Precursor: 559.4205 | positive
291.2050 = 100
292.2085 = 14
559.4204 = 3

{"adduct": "[2M+Na]+", "formula": "C15H28N2O2", "fragments": "291.2050 C15H28N2NaO2+", "instrument": "Bruker timsTOF Pro 2", "collision_energy": "20/40/60 eV combined", "ccs": "236.2"}
